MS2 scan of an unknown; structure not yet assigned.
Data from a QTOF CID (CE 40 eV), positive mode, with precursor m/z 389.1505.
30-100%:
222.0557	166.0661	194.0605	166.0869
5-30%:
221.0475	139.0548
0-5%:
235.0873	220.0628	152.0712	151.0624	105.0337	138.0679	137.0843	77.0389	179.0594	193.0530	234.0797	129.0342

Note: [M+H]+ assumed; M = 389.1505 - 1.0073 = 388.1432 Da.
We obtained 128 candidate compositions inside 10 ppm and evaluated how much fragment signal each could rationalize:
C10H19F3N8O5 +0.4 ppm, 94%
C20H21FN2O5 -0.6 ppm, 100%
C16H20N8O2S +0.6 ppm, 100%
C23H20N2O4 +2.4 ppm, 100%
Candidate C23H20N2O4 preferred (+2.4 ppm, RDBE 15); candidates such as C20H21FN2O5 achieve the same coverage only with more heteroatom kinds.
Formulas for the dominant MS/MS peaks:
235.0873 C15H11N2O+, loss of C8H10O3
222.0557 C14H8NO2+, loss of C9H13NO2
221.0475 C14H7NO2+, loss of C9H14NO2
194.0605 C13H8NO+, loss of C10H13NO3
166.0869 C9H12NO2+, loss of C14H9NO2
166.0661 C12H8N+, loss of C11H13NO4
Substructures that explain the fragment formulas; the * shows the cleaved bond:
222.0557 *C(=O)c1ccc2noc(-c3ccccc3)c2c1
221.0475 *C(=O)c1ccc2noc(-c3ccccc3)c2c1
194.0605 *c1ccc2noc(-c3ccccc3)c2c1
166.0869 *N(C)c1ccc(OC)c(OC)c1
We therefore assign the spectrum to COc1ccc(N(C)C(=O)c2ccc3noc(-c4ccccc4)c3c2)cc1OC, a compound of formula C23H20N2O4.
